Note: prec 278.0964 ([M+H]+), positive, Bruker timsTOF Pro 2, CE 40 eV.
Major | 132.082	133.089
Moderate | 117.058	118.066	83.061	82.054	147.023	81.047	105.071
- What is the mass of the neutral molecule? 277.0885
- Assigned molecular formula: C13H15N3O2S
- Rings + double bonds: 8
- Functional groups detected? aniline nitrogen; sulfonamide; benzene ring; pyrazole
- Translate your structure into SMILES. Cc1cccc2c1CCN2S(=O)(=O)c1cnn(C)c1
- Name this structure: 4-methyl-1-[(1-methyl-1H-pyrazol-4-yl)sulfonyl]-2,3-dihydro-1H-indole
